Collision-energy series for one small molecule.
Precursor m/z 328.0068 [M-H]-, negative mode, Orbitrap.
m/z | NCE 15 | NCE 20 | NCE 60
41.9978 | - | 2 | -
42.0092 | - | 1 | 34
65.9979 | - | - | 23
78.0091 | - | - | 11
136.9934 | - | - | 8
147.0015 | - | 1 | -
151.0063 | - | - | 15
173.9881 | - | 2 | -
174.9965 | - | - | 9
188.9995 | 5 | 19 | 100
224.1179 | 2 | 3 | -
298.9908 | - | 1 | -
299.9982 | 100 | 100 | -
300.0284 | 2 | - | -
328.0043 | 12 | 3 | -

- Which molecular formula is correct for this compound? C14H8ClN5OS
- Candidate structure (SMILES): Clc1ccc(-n2nnnc2-c2cnoc2-c2cccs2)cc1
